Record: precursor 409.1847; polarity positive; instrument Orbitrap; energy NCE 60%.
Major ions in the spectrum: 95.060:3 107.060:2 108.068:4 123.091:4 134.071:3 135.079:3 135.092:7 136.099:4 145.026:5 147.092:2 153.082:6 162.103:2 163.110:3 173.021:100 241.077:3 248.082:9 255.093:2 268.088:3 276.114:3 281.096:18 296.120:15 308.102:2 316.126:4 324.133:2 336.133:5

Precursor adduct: [M+H]+
Anyone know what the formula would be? C20H23F3N4O2
Anyone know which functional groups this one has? amide, benzene ring, imidazole, trifluoromethyl
Top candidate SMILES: CCC(=O)NCc1nc2c(n1CC)CN(C(=O)c1ccccc1C(F)(F)F)CC2
